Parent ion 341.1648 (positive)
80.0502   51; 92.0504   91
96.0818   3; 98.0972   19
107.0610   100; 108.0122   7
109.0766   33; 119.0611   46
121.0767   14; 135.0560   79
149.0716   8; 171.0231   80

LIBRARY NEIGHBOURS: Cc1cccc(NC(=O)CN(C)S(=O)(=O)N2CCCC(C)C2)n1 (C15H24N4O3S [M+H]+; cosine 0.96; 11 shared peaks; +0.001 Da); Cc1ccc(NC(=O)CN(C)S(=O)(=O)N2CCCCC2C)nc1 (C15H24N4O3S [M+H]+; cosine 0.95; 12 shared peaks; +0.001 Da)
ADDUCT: [M+H]+
FORMULA: C15H24N4O3S
FRAGMENTS: 135.0560 C7H7N2O+, 121.0767 C7H9N2+, 119.0611 C7H7N2+, 109.0766 C6H9N2+, 107.0610 C6H7N2+, 98.0972 C6H12N+, 92.0504 C6H6N+, 80.0502 C5H6N+
SMILES: Cc1cccc(NC(=O)CN(C)S(=O)(=O)N2CCCCC2C)n1
NAME: 2-{methyl[(2-methylpiperidin-1-yl)sulfonyl]amino}-N-(6-methylpyridin-2-yl)acetamide
INSTRUMENT: Bruker timsTOF Pro 2
COLLISION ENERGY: 60 eV
CCS: 179.5
